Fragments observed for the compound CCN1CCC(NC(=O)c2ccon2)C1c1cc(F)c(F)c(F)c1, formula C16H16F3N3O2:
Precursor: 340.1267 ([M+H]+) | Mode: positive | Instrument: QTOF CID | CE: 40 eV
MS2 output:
strong (>30%): 228.100 [C12H13F3N+]
medium (5-30%): 96.009 [C4H2NO2+] 133.045 145.027 [C7H4F3+] 171.042 [C9H6F3+] 183.042 [C10H6F3+] 185.059 198.053 [C10H7F3N+] 199.060 [C10H8F3N+] 200.068 [C10H9F3N+] 226.084 [C12H11F3N+]
weak (<5%): 151.036 158.021 [C7H3F3N+] 159.043 165.052 172.039 182.030 200.032 [C9H5F3NO+] 269.054 [C12H8F3N2O2+] 271.105 [C13H14F3N2O+]
CCS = 177.0
